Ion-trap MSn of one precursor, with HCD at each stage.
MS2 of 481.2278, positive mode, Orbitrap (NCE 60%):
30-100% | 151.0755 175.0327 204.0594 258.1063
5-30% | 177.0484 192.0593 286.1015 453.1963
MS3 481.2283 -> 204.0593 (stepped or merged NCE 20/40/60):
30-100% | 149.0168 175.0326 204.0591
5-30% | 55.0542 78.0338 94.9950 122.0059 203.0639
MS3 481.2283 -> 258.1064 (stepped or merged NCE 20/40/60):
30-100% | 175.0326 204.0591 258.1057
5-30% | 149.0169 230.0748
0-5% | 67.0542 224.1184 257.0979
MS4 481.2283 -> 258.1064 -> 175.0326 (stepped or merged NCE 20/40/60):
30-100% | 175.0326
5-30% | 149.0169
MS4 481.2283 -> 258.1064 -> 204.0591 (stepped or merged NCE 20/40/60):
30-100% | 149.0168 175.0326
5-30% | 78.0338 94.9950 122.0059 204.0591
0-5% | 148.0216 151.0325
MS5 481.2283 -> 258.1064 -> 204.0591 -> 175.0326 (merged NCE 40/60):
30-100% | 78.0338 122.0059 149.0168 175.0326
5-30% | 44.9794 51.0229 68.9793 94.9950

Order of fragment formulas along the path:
C26H33N4O3S+ -(C16H23NO3)-> C10H10N3S+
C26H33N4O3S+ -(C12H17NO3)-> C14H16N3S+ -(C5H9N)-> C9H7N2S+
C26H33N4O3S+ -(C12H17NO3)-> C14H16N3S+ -(C4H6)-> C10H10N3S+ -(CH3N)-> C9H7N2S+
ADDUCT: [M+H]+
FORMULA: C26H32N4O3S
SMILES: n1c(C2CCC2)nc2csc(C)c2c1N1CCC(C(=O)NCc2cc(OC)cc(OC)c2)CC1
NAME: 1-{2-CYCLOBUTYL-5-METHYLTHIENO[3,4-D]PYRIMIDIN-4-YL}-N-[(3,5-DIMETHOXYPHENYL)METHYL]PIPERIDINE-4-CARBOXAMIDE
